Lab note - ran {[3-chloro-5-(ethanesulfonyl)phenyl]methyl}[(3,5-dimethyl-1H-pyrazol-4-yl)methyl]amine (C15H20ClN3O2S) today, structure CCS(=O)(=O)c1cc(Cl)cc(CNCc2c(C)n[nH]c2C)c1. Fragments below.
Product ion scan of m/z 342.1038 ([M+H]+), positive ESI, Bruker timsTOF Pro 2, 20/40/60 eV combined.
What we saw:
82.066 19
97.076 25 C5H9N2+
109.076 68 C6H9N2+
124.008 2 C7H5Cl+
125.015 3 C7H6Cl+
188.978 3 C7H6ClO2S+
217.009 14 C9H10ClO2S+
246.036 3 C10H13ClNO2S+
342.104 100 C15H21ClN3O2S+
Ion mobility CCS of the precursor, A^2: 169.8
